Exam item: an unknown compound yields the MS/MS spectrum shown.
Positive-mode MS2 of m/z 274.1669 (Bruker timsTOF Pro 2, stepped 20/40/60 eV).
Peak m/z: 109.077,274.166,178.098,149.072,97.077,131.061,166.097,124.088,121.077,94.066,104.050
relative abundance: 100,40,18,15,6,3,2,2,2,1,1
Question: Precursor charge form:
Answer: [M+H]+
Question: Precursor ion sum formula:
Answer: C14H20N5O+
Question: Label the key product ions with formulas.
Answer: 178.098 C9H12N3O+, 149.072 C8H9N2O+, 131.061 C8H7N2+, 109.077 C6H9N2+, 97.077 C5H9N2+
Question: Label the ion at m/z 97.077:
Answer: C5H9N2+
Question: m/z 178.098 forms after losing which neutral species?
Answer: C5H8N2
Question: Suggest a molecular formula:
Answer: C14H19N5O
Question: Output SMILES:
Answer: Cc1c(CNC(=O)c2cncnc2C(C)C)cnn1C
